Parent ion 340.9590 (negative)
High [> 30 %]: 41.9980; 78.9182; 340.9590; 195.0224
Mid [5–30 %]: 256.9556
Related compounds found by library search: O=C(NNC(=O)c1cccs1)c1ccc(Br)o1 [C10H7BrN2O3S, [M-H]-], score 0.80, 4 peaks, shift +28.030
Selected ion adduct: [M-H]-
Suggest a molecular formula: C12H11BrN2O3S
Key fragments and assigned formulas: 256.9556 C8H6BrN2O3-; 195.0224 C8H7N2O2S-; 78.9182 Br-; 41.9980 CNO-
Are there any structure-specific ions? 78.9182 = bromide; 41.9980 = cyanate
What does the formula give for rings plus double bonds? 8
Suggested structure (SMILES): O=C(NCCNC(=O)c1cccs1)c1ccc(Br)o1
Which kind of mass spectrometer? Orbitrap ID-X
Energy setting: NCE 20%
